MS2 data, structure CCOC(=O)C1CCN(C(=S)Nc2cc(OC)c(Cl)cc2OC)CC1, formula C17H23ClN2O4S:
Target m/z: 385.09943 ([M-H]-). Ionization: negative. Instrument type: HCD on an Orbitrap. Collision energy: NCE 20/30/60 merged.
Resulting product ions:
high (over 30%) at m/z 57.97497 [CNS-] 385.09780 [C17H22ClN2O4S-].
mid (5 to 30%) at m/z 41.99796 128.00758 172.94540 177.99561 197.96419 198.94852 199.95639 212.98805 [C8H6ClN2OS-] 223.97990 307.02933 328.06164 339.05550 [C15H16ClN2O3S-].
